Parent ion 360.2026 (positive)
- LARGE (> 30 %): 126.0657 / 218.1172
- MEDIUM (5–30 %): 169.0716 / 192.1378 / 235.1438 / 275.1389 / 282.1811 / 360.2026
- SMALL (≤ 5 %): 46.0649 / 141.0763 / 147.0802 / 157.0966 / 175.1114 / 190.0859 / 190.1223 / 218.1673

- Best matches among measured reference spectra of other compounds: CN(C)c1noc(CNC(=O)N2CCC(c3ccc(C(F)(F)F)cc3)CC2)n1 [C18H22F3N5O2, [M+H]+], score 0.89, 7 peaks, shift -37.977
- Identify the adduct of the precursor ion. [M+H]+
- Formula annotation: C18H25N5O3
- Annotated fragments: 235.1438 C13H19N2O2+; 218.1172 C13H16NO2+; 192.1378 C12H18NO+; 169.0716 C6H9N4O2+; 126.0657 C5H8N3O+
- Structure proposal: N1(C(=O)NCc2nc(N(C)C)no2)CCC(c2cccc(OC)c2)CC1
- MS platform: Orbitrap ID-X
- Collision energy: 15% (normalized)
